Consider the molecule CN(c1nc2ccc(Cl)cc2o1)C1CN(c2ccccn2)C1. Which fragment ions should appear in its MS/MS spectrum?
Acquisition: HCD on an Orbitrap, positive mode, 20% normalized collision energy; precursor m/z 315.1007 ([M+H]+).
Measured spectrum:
133.0766:999 221.0493:95 284.0606:85 315.1027:260
